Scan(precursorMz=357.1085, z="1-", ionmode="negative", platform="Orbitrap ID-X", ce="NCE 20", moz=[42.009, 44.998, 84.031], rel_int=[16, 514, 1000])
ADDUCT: [M+HCOO]-
FORMULA: C12H17ClN6O2
SMILES: CCOc1cc(CNn2nnnc2N)cc(Cl)c1OCC
